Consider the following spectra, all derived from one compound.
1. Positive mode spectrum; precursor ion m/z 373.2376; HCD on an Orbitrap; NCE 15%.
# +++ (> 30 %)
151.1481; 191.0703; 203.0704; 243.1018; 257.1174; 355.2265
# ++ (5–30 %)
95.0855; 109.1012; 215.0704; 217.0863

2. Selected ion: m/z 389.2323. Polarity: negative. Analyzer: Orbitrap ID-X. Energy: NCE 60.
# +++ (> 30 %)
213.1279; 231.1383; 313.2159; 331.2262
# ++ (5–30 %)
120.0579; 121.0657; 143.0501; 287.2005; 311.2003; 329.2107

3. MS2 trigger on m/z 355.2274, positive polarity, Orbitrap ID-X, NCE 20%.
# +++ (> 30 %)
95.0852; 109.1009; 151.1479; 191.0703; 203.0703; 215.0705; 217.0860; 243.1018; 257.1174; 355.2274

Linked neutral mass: 390.2409 from 373.2376 as [M+H-H2O]+; 390.2396 from 389.2323 as [M-H]-; 390.2413 from 355.2274 as [M+H-2H2O]+
What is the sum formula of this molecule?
C23H34O5
Label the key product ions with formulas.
from the [M-H]- precursor, 331.2262 C21H31O3-; 313.2159 C21H29O2-; 231.1383 C15H19O2-; 213.1279 C15H17O-; 143.0501 C10H7O-
What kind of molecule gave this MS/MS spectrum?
Benzenoids > Benzene and substituted derivatives > Phenoxyacetic acid derivatives
Please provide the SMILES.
CCCCCC(O)CCC1C(O)CC2Cc3c(cccc3OCC(=O)O)CC21
Q: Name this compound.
Treprostinil
